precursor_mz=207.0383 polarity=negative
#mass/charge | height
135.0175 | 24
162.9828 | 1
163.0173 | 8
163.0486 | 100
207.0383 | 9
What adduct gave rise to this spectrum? [M-H]-
MONOISOTOPIC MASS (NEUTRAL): 208.0460
Which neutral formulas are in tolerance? C7H7F3N2O2 (-1.9 ppm), C10H6F2N2O (+3.6 ppm), C8H11F2O2P (-4.3 ppm); 5 CHNOPSFCl formulas within 5 ppm
Which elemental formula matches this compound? C7H7F3N2O2
Which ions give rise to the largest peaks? 163.0486 C6H6F3N2-, 135.0175 C4H2F3N2-
Instrument: Orbitrap ID-X
Energy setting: 20% (normalized)
